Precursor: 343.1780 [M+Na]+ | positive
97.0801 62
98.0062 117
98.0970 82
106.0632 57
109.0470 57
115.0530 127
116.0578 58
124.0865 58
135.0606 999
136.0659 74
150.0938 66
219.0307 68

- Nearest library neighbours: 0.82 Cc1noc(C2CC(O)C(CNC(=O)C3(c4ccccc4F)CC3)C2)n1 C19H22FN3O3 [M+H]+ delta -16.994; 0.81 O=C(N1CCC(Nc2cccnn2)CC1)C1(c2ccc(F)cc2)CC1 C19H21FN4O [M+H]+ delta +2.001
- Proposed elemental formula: C18H25FN2O2
- Which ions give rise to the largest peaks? 135.0606 C9H8F+; 106.0632 C5H9NNa+; 98.0970 C6H12N+
- Key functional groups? amide; benzene ring; aryl fluoride
- Propose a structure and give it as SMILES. CCNC(=O)C1(NC(=O)CC(C)c2ccc(F)cc2)CCCC1
- Proper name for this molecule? N-ethyl-1-[3-(4-fluorophenyl)butanamido]cyclopentane-1-carboxamide
- Which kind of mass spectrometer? Bruker timsTOF Pro 2
- Energy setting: 40 eV
- Collision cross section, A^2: 180.1
